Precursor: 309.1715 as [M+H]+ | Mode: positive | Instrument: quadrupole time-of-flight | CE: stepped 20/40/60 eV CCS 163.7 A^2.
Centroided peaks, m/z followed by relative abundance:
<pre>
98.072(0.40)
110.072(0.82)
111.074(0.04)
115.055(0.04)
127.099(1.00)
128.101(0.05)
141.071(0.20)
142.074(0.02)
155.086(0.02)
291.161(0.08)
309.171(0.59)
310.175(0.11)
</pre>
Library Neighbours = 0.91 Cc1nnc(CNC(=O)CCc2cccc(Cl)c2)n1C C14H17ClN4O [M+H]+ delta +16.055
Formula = C18H20N4O
Smiles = Cn1cnnc1CCNC(=O)CCc1ccc2ccccc2c1
